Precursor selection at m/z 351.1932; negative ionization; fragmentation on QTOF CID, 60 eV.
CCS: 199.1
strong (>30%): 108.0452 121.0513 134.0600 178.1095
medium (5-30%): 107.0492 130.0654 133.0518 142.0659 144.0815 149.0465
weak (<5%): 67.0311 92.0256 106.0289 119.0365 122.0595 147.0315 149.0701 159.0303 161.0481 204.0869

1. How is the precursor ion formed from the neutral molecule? [M-H]-
2. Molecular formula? C19H24N6O
3. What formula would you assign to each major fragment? 178.1095 C8H12N5-; 133.0518 C6H5N4-; 121.0513 C5H5N4-
4. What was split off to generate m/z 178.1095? C11H11NO
5. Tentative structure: Cc1cccc2c1CN(C(=O)Nc1cnc(N3CCNCC3)nc1)CC2
